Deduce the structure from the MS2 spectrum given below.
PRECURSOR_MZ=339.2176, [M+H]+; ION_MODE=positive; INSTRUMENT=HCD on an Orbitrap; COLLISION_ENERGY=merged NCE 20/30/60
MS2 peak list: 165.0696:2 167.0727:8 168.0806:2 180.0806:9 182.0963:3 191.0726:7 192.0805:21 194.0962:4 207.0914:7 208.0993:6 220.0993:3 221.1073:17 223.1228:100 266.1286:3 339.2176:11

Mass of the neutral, [M+H]+ basis: 339.2176 - 1.0073 = 338.2103 Da
Mass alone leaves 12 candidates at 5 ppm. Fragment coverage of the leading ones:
C10H24F2N10O +0.2 ppm, 86%
C20H26N4O -1.0 ppm, 100%
C13H23FN10 +3.6 ppm, 90%
Formula C20H26N4O matches the most product ion signal (-1.0 ppm, 10 rings plus double bonds).
Proposed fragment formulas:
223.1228 C15H15N2+, loss of C5H12N2O
221.1073 C15H13N2+, loss of C5H14N2O
192.0805 C14H10N+, loss of C6H17N3O
180.0806 C13H10N+, loss of C7H17N3O
167.0727 C12H9N+, loss of C8H18N3O
Fragment-to-structure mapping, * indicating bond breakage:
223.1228 *C1C=C2c3cccc4[nH]cc(c34)CC2N(C)C1
221.1073 *C1C=C2c3cccc4[nH]cc(c34)CC2N(C)C1
167.0727 *C=C1c2cccc3[nH]cc(c23)CC1*
Compound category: Quinolines and derivatives / Indoloquinolines
Record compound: Lisuride [C20H26N4O] C(C)N(CC)C(=O)NC1C=C2c3cccc4[nH]cc(c34)CC2N(C)C1
